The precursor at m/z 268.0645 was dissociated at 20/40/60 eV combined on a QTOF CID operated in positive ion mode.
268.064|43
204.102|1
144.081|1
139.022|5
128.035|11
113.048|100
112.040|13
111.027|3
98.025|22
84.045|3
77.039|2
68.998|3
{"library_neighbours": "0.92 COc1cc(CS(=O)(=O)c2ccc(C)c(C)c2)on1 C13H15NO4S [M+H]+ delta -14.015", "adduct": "[M+H]+", "formula": "C12H13NO4S", "precursor_ion": "C12H14NO4S+", "fragments": "113.048 C5H7NO2+; 112.040 C5H6NO2+; 98.025 C4H4NO2+", "smiles": "COc1cc(CS(=O)(=O)c2ccccc2C)on1", "name": "3-methoxy-5-[(2-methylbenzenesulfonyl)methyl]-1,2-oxazole"}
